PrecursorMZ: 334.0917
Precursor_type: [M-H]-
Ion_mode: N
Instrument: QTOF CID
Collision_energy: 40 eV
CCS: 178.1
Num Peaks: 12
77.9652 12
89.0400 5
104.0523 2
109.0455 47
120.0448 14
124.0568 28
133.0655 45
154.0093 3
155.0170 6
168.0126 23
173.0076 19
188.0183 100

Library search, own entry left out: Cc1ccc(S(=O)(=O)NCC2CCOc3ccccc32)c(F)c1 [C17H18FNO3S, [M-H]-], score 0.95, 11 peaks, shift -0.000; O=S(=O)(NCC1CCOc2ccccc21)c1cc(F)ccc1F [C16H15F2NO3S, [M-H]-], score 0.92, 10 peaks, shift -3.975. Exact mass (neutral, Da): 335.0991. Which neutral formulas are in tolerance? C17H18FNO3S (-0.5 ppm), C9H22FN3O5S2 (+1.4 ppm), C11H17N3O9 (+7.5 ppm), C13H14FN7OS (+7.5 ppm), C9H19F2N3O6S (+8.1 ppm); 70 CHNOPSFCl formulas within 10 ppm. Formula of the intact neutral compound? C17H18FNO3S. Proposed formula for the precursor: C17H17FNO3S-. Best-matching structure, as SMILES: Cc1cccc(F)c1S(=O)(=O)NCC1CCOc2ccccc21. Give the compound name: N-[(3,4-dihydro-2H-1-benzopyran-4-yl)methyl]-2-fluoro-6-methylbenzene-1-sulfonamide.
